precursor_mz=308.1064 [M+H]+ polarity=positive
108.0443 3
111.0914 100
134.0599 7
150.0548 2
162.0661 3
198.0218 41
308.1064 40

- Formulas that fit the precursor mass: C14H17N3O3S (+0.2 ppm), C22H13NO (-1.9 ppm), C10H21F3NO2PS (+2.8 ppm); 24 CHNOPSFCl formulas within 5 ppm
- Elemental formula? C14H17N3O3S
- RDBE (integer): 8
- Can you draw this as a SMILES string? CCc1nc(C)cn1S(=O)(=O)c1ccc(NC(C)=O)cc1
- Which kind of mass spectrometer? Orbitrap ID-X
- CE: NCE 20
